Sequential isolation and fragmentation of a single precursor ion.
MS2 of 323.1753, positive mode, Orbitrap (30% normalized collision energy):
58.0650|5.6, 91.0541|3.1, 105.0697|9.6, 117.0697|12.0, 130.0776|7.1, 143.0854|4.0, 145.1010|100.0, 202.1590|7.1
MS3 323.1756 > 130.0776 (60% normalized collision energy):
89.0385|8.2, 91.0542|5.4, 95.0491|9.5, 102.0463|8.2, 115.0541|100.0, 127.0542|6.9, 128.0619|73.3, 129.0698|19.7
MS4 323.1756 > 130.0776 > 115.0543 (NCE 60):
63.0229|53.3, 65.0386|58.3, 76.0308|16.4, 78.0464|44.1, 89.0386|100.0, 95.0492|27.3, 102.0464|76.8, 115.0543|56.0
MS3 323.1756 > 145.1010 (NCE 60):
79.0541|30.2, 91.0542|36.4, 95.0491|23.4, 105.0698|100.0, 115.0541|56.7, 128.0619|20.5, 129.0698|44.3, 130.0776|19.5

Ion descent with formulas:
C20H23N2O2+ -(C10H13N2O2)-> C10H10+ -(CH3)-> C9H7+
C20H23N2O2+ -(C9H10N2O2)-> C11H13+
ADDUCT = [M+H]+
FORMULA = C20H22N2O2
NAME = N-cyclopropyl-3-hydroxy-N-[3-(2-methylphenyl)cyclobutyl]pyridine-2-carboxamide
SMILES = Cc1ccccc1C1CC(N(C(=O)c2ncccc2O)C2CC2)C1
